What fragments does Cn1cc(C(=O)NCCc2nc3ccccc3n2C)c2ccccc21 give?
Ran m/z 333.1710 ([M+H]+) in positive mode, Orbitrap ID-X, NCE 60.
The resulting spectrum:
130.0650:7[C9H8N+] 158.0600:100[C10H8NO+] 159.0916:31[C10H11N2+]
